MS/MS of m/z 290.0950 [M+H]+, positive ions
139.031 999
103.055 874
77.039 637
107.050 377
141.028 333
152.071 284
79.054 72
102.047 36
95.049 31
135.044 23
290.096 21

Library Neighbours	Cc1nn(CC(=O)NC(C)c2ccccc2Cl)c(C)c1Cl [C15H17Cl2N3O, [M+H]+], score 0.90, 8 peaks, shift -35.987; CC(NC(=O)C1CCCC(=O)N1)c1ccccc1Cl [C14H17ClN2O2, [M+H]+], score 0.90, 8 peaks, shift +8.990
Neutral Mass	289.0870
Candidate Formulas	C11H19ClF3NS (-0.6 ppm), C16H16ClNO2 (+2.7 ppm), C7H20N3O5PS (+5.5 ppm); 41 CHNOPSFCl formulas within 10 ppm
Formula	C16H16ClNO2
Rdbe	9
Name	N-[1-(2-chlorophenyl)ethyl]-2-phenoxyacetamide
Smiles	CC(NC(=O)COc1ccccc1)c1ccccc1Cl
Instrument	Bruker timsTOF Pro 2
Collision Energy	20/40/60 eV combined
Ccs	167.0
